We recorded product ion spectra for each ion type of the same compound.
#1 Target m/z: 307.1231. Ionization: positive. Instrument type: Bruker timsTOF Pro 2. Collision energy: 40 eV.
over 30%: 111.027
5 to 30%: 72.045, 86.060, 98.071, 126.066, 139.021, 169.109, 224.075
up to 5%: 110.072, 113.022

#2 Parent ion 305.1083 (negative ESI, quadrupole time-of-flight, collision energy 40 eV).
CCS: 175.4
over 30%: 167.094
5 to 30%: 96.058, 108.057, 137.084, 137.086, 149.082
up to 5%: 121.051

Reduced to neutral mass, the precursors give 306.1158 from 307.1231 as [M+H]+, 306.1156 from 305.1083 as [M-H]-.
{"formula": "C14H18N4O2S", "fragments": "from the [M+H]+ precursor, 169.109 C7H13N4O+, 139.021 C7H7OS+, 126.066 C5H8N3O+, 111.027 C6H7S+, 98.071 C4H8N3+", "smiles": "Cc1n[nH]c(C2CN(C(=O)Cc3ccc(C)s3)CCO2)n1"}
